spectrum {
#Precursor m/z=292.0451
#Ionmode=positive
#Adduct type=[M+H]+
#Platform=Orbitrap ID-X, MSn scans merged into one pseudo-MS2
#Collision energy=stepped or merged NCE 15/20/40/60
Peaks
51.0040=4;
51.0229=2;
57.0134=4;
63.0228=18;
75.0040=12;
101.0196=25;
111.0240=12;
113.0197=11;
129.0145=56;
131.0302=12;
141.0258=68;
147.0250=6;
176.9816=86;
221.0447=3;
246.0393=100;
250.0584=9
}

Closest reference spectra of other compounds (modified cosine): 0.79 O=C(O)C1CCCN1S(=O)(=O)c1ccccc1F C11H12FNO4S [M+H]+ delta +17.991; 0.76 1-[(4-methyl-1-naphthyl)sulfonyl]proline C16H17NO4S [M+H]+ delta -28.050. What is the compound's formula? C11H11F2NO4S. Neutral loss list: CH2O2 (formic acid (or H2O + CO)) to 246.0393. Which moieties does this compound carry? carboxylic acid, sulfonamide, benzene ring, pyrrolidine, aryl fluoride. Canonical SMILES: O=C(O)C1CCCN1S(=O)(=O)c1c(F)cccc1F.
